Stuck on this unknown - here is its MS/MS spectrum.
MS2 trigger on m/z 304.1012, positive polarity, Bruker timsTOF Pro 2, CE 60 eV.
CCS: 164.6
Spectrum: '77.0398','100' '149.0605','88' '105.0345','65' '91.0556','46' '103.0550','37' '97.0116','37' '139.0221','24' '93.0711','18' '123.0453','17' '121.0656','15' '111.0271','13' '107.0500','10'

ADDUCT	[M+H]+
NEUTRAL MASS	303.0929
PRECURSOR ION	C16H18NO3S+
FRAGMENTS	149.0605 C9H9O2+, 139.0221 C7H7OS+, 105.0345 C7H5O+, 103.0550 C8H7+, 97.0116 C5H5S+, 93.0711 C7H9+, 91.0556 C7H7+, 77.0398 C6H5+
DIAGNOSTIC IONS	91.0556 = benzyl/tropylium, 77.0398 = phenyl
FORMULA	C16H17NO3S
RDBE	9
GROUPS	amide; benzene ring; thiophene
SMILES	O=C(CCc1ccsc1)NCc1cccc2c1OCCO2
